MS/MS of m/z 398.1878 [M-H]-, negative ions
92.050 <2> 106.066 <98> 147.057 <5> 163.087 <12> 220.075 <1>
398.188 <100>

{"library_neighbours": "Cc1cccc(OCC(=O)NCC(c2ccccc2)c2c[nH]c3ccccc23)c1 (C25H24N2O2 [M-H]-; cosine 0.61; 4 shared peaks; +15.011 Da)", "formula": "C25H25N3O2", "smiles": "COc1ccc(-c2[nH]c3ccccc3c2CCC(=O)N(C)Cc2cccnc2)cc1", "instrument": "Bruker timsTOF Pro 2", "collision_energy": "stepped 20/40/60 eV", "ccs": "196.6"}
